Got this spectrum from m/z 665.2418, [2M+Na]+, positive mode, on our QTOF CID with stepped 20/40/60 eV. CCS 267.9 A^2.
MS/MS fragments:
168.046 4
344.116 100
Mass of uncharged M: 321.1259. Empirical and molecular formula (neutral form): C14H19N5O2S. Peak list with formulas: 168.046 C6H11NNaOS+. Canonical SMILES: c1nnc(SCC(=O)N(C)C(C)C)n1-c1ccc(OC)nc1.
